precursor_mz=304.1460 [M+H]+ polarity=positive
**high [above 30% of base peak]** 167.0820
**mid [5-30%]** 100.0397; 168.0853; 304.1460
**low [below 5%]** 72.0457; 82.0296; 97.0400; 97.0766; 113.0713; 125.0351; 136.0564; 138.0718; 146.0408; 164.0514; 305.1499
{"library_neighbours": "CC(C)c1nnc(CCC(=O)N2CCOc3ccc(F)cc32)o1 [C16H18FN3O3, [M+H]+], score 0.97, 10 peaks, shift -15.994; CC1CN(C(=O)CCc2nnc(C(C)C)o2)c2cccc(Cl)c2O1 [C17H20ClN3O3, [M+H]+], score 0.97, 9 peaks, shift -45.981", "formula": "C16H18FN3O2", "fragments": "167.0820 C8H11N2O2+", "groups": "amide, benzene ring, aryl fluoride", "smiles": "n1nc(C(C)C)oc1CCC(=O)N1CCc2cc(F)ccc21", "instrument": "Bruker timsTOF Pro 2", "collision_energy": "20/40/60 eV combined", "ccs": "174.5"}
